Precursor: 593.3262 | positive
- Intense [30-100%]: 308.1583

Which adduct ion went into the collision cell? [2M+Na]+. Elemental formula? C13H23N3O4. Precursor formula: C26H46N6NaO8+. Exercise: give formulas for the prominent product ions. 308.1583 C13H23N3NaO4+. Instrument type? Bruker timsTOF Pro 2. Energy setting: 20 eV. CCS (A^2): 234.6.
